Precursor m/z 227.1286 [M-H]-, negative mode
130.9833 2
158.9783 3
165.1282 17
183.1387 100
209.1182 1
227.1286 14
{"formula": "C12H20O4", "name": "Traumatic acid", "smiles": "OC(=O)C=CCCCCCCCCC(=O)O", "reported_from": "Meehania urticifolia", "instrument": "Orbitrap ID-X", "collision_energy": "NCE 20%"}
